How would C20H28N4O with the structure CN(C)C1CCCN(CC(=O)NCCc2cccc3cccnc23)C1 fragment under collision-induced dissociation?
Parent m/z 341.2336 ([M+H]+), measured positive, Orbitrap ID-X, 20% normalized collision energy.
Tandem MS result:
341.233 [52]
296.176 [100]
195.092 [2]
156.081 [36]
141.138 [3]
124.076 [3]
114.091 [12]
